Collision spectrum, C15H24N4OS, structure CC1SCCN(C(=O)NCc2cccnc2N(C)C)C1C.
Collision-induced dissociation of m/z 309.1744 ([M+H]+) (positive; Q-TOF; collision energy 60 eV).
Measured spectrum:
65.039   11; 80.050   6; 87.026   10; 92.050   100; 94.066   6;
108.068   9; 123.092   19; 135.092   37
Collision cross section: 174.7
